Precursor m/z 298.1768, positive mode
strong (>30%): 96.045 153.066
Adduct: [M+H]+
Neutral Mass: 297.1689
Formula: C14H23N3O4
Fragments: 153.066 C7H9N2O2+, 96.045 C5H6NO+
Smiles: n1(C)cc(CN2CC(OC)CC2COC)c(=O)n(C)c1=O
Instrument: Bruker timsTOF Pro 2
Collision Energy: 40 eV
Ccs: 167.1
